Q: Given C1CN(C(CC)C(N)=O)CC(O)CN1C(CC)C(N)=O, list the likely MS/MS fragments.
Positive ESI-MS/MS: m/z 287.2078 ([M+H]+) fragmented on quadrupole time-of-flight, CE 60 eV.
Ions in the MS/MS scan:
84.0809(100)
98.0964(80)
100.0763(53)
82.0654(45)
72.0445(37)
111.0920(36)
70.0653(34)
86.0969(32)
72.0811(30)
126.0916(29)
127.0877(28)
114.0548(26)
86.0599(24)
97.0762(24)
96.0807(24)
139.1236(23)
CCS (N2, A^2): 161.1
